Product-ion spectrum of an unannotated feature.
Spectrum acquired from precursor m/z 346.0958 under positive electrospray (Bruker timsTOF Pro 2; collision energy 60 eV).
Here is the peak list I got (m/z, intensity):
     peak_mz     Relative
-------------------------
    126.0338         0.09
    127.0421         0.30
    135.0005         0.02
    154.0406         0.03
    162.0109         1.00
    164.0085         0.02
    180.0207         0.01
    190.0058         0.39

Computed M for [M+H]+: 346.0958 - 1.0073 = 345.0885
10 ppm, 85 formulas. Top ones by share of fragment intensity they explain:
C12H13F2N5O5 +0.1 ppm, 100%
C17H16ClN3O3 +1.5 ppm, 100%
C16H16N3O4P +2.0 ppm, 100%
C15H15N5O3S -3.0 ppm, 100%
C15H12FN5O4 +3.5 ppm, 100%
In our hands C17H16ClN3O3 and C12H13F2N5O5 covered the product ions equally; we went with C17H16ClN3O3 (+1.5 ppm, RDBE 11).
Assigned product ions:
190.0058 C10H5ClNO+, loss of C7H12N2O2
162.0109 C9H5ClN+, loss of C8H12N2O3
127.0421 C9H5N+, loss of C8H12ClN2O3
126.0338 C9H4N+, loss of C8H13ClN2O3
Interpreted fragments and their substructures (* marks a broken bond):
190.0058 *C(=O)c1cc(Cl)cc2cccnc12
162.0109 *c1cc(Cl)cc2cccnc12
127.0421 *c1cc(*)c2ncccc2c1
126.0338 *c1cc(*)c2ncccc2c1
Answer: C17H16ClN3O3, O=C1COC2CCN(C(=O)c3cc(Cl)cc4cccnc34)CC2N1
